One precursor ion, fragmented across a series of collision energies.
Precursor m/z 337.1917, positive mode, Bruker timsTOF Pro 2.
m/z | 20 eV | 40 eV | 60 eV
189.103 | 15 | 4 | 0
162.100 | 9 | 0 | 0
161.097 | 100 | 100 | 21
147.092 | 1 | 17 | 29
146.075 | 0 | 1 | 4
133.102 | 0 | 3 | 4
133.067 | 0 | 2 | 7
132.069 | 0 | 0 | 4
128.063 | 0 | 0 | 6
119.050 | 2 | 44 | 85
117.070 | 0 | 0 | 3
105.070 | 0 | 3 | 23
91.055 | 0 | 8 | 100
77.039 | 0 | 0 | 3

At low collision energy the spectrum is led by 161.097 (C11H13O+); at high energy, 91.055 (C7H7+) takes over.
Question: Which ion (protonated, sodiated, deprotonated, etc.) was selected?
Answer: [M+H]+
Question: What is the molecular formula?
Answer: C21H24N2O2
Question: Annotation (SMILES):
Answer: CC(=O)N1CCc2cc(NCc3cccc4c3OC(C)(C)C4)ccc21
